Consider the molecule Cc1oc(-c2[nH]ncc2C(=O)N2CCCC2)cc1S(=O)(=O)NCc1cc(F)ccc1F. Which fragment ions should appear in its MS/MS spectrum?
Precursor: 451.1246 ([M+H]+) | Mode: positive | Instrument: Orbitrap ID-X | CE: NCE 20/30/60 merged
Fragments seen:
70.065[11] <C4H8N+>, 72.080[52] <C4H10N+>, 98.060[8] <C5H8NO+>, 127.035[28] <C7H5F2+>, 175.050[7] <C9H7N2O2+>, 244.108[9] <C13H14N3O2+>, 380.051[27] <C16H12F2N3O4S+>, 451.125[100] <C20H21F2N4O4S+>
